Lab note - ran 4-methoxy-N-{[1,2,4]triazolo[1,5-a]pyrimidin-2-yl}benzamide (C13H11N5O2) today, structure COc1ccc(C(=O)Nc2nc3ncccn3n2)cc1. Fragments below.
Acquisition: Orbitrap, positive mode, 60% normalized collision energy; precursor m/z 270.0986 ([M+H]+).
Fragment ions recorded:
MAJOR, over 30%	135.0441 / 95.0491
MODERATE, 5 to 30%	125.0596 / 92.0256 / 105.0447 / 79.0541 / 209.0699
MINOR, up to 5%	252.0884 / 53.0385 / 162.0412 / 77.0386
